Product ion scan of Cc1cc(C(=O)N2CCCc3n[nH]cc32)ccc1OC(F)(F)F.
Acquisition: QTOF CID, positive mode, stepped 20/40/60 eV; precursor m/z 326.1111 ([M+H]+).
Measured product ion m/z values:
326.113	95	C15H15F3N3O2+
203.033	100	C9H6F3O2+
175.038	5	C8H6F3O+
109.046	32
83.030	8
CCS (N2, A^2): 180.9
